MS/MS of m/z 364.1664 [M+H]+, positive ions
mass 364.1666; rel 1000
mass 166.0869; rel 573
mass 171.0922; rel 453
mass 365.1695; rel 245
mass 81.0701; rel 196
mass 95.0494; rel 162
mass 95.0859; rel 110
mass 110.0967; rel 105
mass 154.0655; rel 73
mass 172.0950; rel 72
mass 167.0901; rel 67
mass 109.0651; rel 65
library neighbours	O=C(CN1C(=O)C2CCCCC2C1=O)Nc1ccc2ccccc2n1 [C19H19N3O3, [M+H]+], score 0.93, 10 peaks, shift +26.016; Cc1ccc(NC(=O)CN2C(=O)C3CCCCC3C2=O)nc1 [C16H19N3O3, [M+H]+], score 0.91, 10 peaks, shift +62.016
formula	C21H21N3O3
fragments	171.0922 C11H11N2+; 166.0869 C9H12NO2+; 95.0859 C7H11+; 95.0494 C6H7O+; 81.0701 C6H9+
groups	amide; imide; benzene ring; pyridine
smiles	O=C(CN1C(=O)C2CCCCC2C1=O)Nc1ccc(-c2ccccc2)cn1
instrument	Bruker timsTOF Pro 2
collision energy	20/40/60 eV combined
ccs	193.8
